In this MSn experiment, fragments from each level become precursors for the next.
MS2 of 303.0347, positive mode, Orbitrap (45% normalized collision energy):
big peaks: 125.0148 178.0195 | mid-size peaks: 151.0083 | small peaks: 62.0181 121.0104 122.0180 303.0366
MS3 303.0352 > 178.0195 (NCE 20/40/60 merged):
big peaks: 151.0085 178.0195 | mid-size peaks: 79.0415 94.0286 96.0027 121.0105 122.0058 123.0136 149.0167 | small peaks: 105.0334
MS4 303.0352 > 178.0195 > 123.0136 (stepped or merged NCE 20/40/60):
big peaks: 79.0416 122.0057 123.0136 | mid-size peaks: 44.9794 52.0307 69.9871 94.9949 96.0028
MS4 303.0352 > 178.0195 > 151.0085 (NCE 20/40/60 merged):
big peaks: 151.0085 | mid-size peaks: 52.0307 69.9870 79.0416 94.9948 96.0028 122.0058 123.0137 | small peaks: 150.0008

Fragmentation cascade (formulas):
C15H12ClN2OS+ -(C7H6Cl)-> C8H6N2OS+ -(C2HNO)-> C6H5NS+
C15H12ClN2OS+ -(C7H6Cl)-> C8H6N2OS+ -(CHN)-> C7H5NOS+
ADDUCT: [M+H]+
FORMULA: C15H11ClN2OS
SMILES: O=c1c2ccccc2[nH]c(=S)n1Cc1ccccc1Cl
